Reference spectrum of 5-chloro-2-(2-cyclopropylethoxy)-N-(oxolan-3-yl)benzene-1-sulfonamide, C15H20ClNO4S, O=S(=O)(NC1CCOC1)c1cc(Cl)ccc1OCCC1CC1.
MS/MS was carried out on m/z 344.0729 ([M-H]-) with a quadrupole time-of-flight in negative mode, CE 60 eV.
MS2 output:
# above 30% of base peak
125.987, 126.995, 141.982
# 5-30%
187.957
# below 5%
84.047, 131.005, 140.998, 190.956, 205.969, 276.010
CCS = 177.5
